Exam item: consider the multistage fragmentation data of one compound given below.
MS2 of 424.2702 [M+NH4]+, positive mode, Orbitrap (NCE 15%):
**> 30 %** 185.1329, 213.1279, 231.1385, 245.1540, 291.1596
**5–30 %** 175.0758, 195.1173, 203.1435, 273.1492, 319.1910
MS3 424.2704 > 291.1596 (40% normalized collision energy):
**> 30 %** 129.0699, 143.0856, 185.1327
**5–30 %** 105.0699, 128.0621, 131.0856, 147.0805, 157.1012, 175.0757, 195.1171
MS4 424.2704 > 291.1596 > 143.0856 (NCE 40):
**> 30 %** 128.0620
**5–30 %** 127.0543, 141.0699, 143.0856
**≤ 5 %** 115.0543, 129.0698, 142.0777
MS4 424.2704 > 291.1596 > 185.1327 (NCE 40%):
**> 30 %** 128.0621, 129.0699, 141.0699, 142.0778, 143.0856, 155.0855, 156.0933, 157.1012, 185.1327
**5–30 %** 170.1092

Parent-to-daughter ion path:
C23H38NO6+ -(C6H15NO2)-> C17H23O4+ -(C6H12O4)-> C11H11+
C23H38NO6+ -(C6H15NO2)-> C17H23O4+ -(C3H6O4)-> C14H17+
- Provide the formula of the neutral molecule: C23H34O6
- Compound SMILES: C=C1C(=O)OC2CC(C)=C(C(C)CCCOC(C)=O)C(OC(=O)CC(C)CC)C12
